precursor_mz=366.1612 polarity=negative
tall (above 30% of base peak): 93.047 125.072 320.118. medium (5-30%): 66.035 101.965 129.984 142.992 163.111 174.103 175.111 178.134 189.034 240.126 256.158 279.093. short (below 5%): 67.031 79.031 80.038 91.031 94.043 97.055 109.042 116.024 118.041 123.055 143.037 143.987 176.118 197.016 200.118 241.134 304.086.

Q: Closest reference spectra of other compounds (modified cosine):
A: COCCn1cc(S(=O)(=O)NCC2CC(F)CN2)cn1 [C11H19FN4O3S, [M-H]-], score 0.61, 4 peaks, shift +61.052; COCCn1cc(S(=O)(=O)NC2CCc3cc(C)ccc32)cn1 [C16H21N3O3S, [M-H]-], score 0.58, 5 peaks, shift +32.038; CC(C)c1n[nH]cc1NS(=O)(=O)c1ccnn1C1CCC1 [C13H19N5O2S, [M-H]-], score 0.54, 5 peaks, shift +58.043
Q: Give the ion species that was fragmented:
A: [M-H]-
Q: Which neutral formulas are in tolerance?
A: C16H25N5O3S (+1.8 ppm), C14H27F2N5S2 (+2.4 ppm), C21H22FN3O2 (-3.1 ppm), C14H27F5NO2P (-4.0 ppm); 57 CHNOPSFCl formulas within 10 ppm
Q: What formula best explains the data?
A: C16H25N5O3S
Q: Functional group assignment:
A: methoxy; sulfonamide; pyrazole
Q: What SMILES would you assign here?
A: N(c1cc(C2CCCCC2)nn1C)S(=O)(=O)c1cnn(CCOC)c1
Q: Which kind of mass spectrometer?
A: Bruker timsTOF Pro 2
Q: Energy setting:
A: 60 eV
Q: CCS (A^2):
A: 191.2
